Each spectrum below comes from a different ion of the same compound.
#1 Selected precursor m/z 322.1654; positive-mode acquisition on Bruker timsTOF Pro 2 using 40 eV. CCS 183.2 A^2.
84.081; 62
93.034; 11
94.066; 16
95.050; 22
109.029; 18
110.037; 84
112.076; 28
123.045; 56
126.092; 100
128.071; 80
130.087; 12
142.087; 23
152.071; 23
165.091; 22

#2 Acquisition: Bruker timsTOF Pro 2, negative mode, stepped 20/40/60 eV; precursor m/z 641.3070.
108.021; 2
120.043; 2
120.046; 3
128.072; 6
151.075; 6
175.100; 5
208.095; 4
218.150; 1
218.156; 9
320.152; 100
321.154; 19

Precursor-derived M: 321.1581 from 322.1654 as [M+H]+; 321.1571 from 641.3070 as [2M-H]-.
Formula: C17H23NO5
Fragments: from the [2M-H]- precursor, 320.152 C17H22NO5-; 218.156 C14H20NO-; 151.075 C9H11O2-; 128.072 C6H10NO2-
Smiles: CCCOc1ccc(OCC(=O)N2CCCC(C(=O)O)C2)cc1
Name: 1-[2-(4-propoxyphenoxy)acetyl]piperidine-3-carboxylic acid
